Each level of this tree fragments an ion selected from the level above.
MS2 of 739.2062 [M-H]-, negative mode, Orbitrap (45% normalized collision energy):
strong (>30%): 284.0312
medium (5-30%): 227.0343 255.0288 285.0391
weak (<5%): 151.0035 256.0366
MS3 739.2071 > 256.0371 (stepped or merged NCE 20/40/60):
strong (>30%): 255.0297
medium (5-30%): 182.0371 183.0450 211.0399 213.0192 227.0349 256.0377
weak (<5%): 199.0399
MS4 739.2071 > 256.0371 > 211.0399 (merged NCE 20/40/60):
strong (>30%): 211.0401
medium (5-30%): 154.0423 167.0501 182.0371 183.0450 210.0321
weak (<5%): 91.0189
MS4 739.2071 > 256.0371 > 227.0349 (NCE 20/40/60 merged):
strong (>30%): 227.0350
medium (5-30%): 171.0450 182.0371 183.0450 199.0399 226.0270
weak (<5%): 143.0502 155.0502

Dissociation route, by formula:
C33H39O19- -(C19H31O14)-> C14H8O5- -(CHO2)-> C13H7O3-
C33H39O19- -(C19H31O14)-> C14H8O5- -(CHO)-> C13H7O4-
Formula: C33H40O19
Np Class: Shikimates and Phenylpropanoids > Flavonoids
Smiles: CC1OC(OCC2OC(Oc3c(-c4ccc(O)cc4)oc4cc(O)cc(O)c4c3=O)C(OC3OC(C)C(O)C(O)C3O)C(O)C2O)C(O)C(O)C1O
Name: Clitorin
